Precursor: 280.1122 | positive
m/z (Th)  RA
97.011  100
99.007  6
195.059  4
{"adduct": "[M+H]+", "neutral_mass": "279.1041", "formula": "C13H17N3O2S", "smiles": "Cc1cc(NC(=O)C(C)N(C)Cc2cccs2)on1", "instrument": "Bruker timsTOF Pro 2", "collision_energy": "20/40/60 eV combined", "ccs": "163.0"}
